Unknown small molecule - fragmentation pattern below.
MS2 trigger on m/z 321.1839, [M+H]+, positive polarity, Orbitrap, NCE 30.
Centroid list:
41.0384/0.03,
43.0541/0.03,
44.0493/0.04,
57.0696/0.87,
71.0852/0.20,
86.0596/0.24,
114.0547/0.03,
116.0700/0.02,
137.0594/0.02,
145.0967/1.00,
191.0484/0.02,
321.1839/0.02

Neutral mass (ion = [M+H]+): 321.1839 - 1.0073 = 320.1766 Da.
Of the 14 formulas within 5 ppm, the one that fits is C14H28N2O4S (-1.1 ppm, RDBE 2).
Major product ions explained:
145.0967 C6H13N2O2+, loss of C8H16O2S
86.0596 C4H8NO+, loss of C10H21NO3S
71.0852 C5H11+, loss of C9H18N2O4S
57.0696 C4H9+, loss of C10H20N2O4S; butyl cation
44.0493 C2H6N+, loss of C12H23NO4S
41.0384 C3H5+, loss of C11H24N2O4S
Answer: N-methyl-4-[3-methyl-2-(propan-2-yl)butanesulfonyl]morpholine-2-carboxamide; C14H28N2O4S; CNC(=O)C1CN(S(=O)(=O)CC(C(C)C)C(C)C)CCO1
Heads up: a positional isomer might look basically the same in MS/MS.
